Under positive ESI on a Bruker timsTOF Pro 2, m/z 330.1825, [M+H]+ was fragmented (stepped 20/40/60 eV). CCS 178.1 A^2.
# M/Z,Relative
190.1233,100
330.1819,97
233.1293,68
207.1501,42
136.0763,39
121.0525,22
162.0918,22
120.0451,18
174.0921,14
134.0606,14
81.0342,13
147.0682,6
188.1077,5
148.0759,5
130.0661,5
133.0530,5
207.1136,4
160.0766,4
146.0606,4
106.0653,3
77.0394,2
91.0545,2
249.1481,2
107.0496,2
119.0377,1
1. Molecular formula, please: C18H23N3O3
2. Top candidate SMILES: COc1ccccc1N1CCC(NC(=O)NCc2ccco2)CC1
